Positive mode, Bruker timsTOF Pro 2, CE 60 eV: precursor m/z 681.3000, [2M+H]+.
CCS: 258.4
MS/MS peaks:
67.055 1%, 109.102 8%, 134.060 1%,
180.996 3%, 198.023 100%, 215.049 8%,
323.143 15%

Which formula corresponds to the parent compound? C16H24N2O4S. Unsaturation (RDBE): 6. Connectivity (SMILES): Cc1c(C(=O)NCC2(O)CCCCCC2)cccc1S(N)(=O)=O.
